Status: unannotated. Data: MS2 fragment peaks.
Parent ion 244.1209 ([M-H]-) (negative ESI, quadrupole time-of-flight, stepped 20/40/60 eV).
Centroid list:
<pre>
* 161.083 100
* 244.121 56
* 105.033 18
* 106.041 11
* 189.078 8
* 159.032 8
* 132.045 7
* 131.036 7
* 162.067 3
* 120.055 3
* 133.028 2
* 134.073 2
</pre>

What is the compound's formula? C12H15N5O. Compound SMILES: CCn1cc(-c2n[nH]cc2C(=O)NC2CC2)cn1.
